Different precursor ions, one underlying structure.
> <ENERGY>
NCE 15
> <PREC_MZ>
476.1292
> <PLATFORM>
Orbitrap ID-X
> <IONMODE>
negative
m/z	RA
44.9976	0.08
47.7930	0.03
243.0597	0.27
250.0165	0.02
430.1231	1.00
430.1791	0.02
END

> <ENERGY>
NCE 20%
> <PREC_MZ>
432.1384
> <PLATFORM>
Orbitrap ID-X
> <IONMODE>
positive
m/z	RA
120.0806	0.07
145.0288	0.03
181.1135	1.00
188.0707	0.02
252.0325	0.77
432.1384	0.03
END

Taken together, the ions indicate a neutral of 431.1310 from 476.1292 as [M+HCOO]-, 431.1311 from 432.1384 as [M+H]+.
Question: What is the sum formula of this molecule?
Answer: C21H22FN3O4S
Question: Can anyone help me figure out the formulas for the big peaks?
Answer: from the [M+HCOO]- precursor, 430.1231 C21H21FN3O4S-
Question: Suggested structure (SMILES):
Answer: O=C(NCCS(=O)(=O)N1CCN(c2ccccc2F)CC1)c1cc2ccccc2o1
